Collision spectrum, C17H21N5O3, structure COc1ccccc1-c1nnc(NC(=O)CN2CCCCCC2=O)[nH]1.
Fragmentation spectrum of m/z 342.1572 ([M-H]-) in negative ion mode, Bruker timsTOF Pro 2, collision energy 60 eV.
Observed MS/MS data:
mass:
201.0421,200.0335,189.0780,174.0548,158.0357,145.0397,118.0295
I:
252,92,117,999,26,35,449
label:
C9H5N4O2-,-,C9H9N4O-,-,C8H4N3O-,C8H5N2O-,-
